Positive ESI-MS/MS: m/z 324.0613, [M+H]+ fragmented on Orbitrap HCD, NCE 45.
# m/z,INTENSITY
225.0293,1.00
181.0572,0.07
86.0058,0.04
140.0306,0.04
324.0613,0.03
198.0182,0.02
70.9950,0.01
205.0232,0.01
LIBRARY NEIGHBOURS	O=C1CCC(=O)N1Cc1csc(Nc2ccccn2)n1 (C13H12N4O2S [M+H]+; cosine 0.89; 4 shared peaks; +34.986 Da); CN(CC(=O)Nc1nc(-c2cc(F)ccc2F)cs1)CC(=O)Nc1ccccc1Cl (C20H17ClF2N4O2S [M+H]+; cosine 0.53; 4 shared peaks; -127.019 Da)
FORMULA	C14H11F2N3O2S
FRAGMENTS	225.0293 C10H7F2N2S+, 86.0058 C3H4NS+
SMILES	O=C1CCC(=O)N1Cc1csc(Nc2c(F)cccc2F)n1
